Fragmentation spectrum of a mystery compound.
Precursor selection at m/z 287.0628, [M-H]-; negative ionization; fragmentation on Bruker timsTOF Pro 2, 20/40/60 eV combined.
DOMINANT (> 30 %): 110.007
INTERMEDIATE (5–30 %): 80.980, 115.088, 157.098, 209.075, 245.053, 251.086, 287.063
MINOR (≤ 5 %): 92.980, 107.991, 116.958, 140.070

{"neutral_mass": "288.0699", "precursor_ion": "C12H16ClN2O2S-", "fragments": "251.086 C12H15N2O2S-, 245.053 C10H14ClN2OS-, 115.088 C5H11N2O-, 110.007 C5H4NS-, 80.980 C4HS-", "neutral_losses": "ClH (hydrogen chloride) to 251.086; C2H2O (ketene) to 245.053", "formula": "C12H17ClN2O2S", "rdbe": "5", "groups": "amide; thiophene; aryl chloride", "smiles": "CC(=O)NC(C(=O)NCc1ccc(Cl)s1)C(C)C"}
